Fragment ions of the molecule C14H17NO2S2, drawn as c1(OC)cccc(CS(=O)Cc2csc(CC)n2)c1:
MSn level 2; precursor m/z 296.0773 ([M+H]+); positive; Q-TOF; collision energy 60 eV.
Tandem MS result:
#Product m/z, Relative %
127.046, 100
91.055, 59
121.066, 44
112.023, 41
70.996, 25
78.048, 22
77.039, 18
126.038, 10
115.055, 8
106.042, 7
72.004, 5
144.058, 3
